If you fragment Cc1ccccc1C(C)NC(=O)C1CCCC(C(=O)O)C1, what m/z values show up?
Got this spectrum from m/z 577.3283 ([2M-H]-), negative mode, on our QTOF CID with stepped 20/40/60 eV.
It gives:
126.0924 13 C7H12NO-
244.1685 6 C16H22NO-
288.1611 100 C17H22NO3-
